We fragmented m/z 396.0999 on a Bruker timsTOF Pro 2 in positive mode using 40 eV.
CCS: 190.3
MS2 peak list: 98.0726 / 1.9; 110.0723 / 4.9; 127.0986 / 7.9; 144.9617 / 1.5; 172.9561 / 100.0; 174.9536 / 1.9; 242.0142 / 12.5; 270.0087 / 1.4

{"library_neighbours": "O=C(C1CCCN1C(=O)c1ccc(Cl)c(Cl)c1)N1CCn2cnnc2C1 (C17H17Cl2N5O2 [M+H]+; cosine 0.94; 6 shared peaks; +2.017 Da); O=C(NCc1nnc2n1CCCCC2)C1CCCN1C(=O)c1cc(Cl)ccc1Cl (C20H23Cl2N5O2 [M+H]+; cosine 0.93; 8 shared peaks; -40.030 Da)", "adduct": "[M+H]+", "formula": "C17H19Cl2N5O2", "smiles": "Cc1nnc(CNC(=O)C2CCCN2C(=O)c2cc(Cl)ccc2Cl)n1C"}
